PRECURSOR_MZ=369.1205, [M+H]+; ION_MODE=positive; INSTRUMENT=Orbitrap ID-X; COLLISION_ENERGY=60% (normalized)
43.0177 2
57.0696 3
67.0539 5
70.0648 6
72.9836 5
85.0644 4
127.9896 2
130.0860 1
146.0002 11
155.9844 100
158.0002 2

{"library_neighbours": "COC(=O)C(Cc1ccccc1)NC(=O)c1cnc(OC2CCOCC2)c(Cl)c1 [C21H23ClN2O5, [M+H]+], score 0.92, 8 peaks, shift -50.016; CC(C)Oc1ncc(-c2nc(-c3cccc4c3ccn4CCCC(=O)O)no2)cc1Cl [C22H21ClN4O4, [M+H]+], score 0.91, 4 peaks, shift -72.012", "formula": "C17H21ClN2O5", "diagnostic_ions": "70.0648 = pyrrolinium (proline/pyrrolidine immonium); 57.0696 = butyl cation", "smiles": "COC(=O)C1CCCN1C(=O)c1cnc(OC2CCOCC2)c(Cl)c1"}
